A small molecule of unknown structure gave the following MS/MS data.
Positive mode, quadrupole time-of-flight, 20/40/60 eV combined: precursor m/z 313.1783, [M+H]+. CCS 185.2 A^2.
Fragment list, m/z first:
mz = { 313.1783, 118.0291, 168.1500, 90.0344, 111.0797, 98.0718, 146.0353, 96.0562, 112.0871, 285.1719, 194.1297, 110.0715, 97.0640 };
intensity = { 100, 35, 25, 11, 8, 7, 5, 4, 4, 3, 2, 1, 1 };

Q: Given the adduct [M+H]+, what is the neutral mass? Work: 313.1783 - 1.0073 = 312.1710 Da.
Got 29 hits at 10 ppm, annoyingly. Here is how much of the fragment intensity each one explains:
C13H21FN6O2 +0.1 ppm, 95%
C14H25N4O2P -1.6 ppm, 95%
C16H20N6O +3.7 ppm, 100%
C13H24N6OS -7.1 ppm, 95%
The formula C16H20N6O best accounts for the observed fragments, at +3.7 ppm and RDBE 10.
With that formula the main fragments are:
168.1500 C9H18N3+, loss of C7H3N3O
146.0353 C7H4N3O+, loss of C9H17N3
112.0871 C5H10N3+, loss of C11H11N3O
98.0718 C4H8N3+, loss of C12H13N3O
96.0562 C4H6N3+, loss of C12H15N3O
Fragment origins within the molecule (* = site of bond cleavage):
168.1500 *Nc1cc(CC(C)(C)C)nn1C
146.0353 *C(=O)c1ccc2[nH]nnc2c1
112.0871 *Cc1cc(N*)n(C)n1
98.0718 *Nc1cc(*)nn1C
Top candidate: N-[3-(2,2-dimethylpropyl)-1-methyl-1H-pyrazol-5-yl]-1H-1,2,3-benzotriazole-5-carboxamide, C16H20N6O, SMILES Cn1nc(CC(C)(C)C)cc1NC(=O)c1ccc2[nH]nnc2c1
